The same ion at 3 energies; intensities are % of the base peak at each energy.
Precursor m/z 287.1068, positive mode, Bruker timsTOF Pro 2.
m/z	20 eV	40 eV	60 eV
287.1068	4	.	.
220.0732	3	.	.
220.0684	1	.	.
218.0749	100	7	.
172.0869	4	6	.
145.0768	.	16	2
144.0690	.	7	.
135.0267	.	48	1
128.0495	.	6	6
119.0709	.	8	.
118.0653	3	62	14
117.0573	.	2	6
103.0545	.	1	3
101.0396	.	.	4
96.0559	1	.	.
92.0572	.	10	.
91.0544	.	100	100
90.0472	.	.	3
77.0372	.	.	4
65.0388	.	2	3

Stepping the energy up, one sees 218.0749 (C11H12N3S+) lose its lead to 91.0544 (C7H7+).
What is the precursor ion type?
[M+H]+
Neutral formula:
C13H14N6S
Molecular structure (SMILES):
Cc1nsc(NCc2ccc(Cn3cncn3)cc2)n1
